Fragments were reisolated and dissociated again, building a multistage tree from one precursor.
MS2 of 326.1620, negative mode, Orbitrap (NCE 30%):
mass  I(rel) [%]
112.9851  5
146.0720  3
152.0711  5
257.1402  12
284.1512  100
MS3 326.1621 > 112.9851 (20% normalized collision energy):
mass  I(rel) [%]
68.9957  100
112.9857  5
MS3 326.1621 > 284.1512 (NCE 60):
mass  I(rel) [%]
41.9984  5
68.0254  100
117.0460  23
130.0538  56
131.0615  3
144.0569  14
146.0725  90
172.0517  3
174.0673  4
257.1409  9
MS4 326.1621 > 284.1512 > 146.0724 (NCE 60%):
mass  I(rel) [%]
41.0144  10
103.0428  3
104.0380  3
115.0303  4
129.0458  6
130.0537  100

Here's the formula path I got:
C17H20N5O2- -(C2H2O)-> C15H18N5O- -(C7H10N2O)-> C8H8N3-
- What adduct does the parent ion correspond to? [M-H]-
- what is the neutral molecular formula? C17H21N5O2
- Please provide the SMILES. c1cc(CNC(=O)C2CCCCN2C(C)=O)cc(-n2cncn2)c1
